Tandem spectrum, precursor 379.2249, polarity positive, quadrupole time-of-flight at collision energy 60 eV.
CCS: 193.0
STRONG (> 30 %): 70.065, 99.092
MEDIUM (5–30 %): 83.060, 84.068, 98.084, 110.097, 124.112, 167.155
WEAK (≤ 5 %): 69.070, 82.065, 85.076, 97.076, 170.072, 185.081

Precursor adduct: [M+H]+
MolecularFormula: C21H26N6O
Peak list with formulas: 167.155 C10H19N2+; 124.112 C8H14N+; 110.097 C7H12N+; 99.092 C5H11N2+; 98.084 C5H10N2+; 84.068 C4H8N2+; 83.060 C4H7N2+; 70.065 C4H8N+
Proposed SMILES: N#Cc1cnn(-c2ccccc2)c1NC(=O)CN1CCN(C2CCCC2)CC1
